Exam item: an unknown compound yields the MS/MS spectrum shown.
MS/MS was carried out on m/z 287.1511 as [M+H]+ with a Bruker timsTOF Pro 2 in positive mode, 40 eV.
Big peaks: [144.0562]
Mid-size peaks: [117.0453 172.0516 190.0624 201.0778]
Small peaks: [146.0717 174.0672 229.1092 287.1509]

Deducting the [M+H]+ adduct from the precursor gives 287.1511 - 1.0073 = 286.1438 Da.
Within 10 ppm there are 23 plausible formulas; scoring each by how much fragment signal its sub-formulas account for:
C13H23N2O3P -2.8 ppm, 94%
C15H18N4O2 +3.0 ppm, 100%
C8H15FN10O +8.4 ppm, 97%
C15H18N4O2 accounts for the largest share of fragment intensity and is selected (+3.0 ppm, RDBE 9).
Assign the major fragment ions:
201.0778 C10H9N4O+, loss of C5H10O
172.0516 C9H6N3O+, loss of C6H13NO
146.0717 C8H8N3+, loss of C7H11NO2
144.0562 C8H6N3+, loss of C7H13NO2
117.0453 C7H5N2+, loss of C8H14N2O2
Substructure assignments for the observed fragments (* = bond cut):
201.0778 *CN(*)C(=O)c1ccnc(-c2ncc[nH]2)c1
172.0516 *C(=O)c1ccnc(-c2ncc[nH]2)c1
146.0717 *c1ccnc(-c2ncc[nH]2)c1
144.0562 *c1ccnc(-c2ncc[nH]2)c1
Assigned: 4-[2-(1H-imidazol-2-yl)pyridine-4-carbonyl]-3-methyl-1,4-oxazepane / C15H18N4O2 / CC1COCCCN1C(=O)c1ccnc(-c2ncc[nH]2)c1
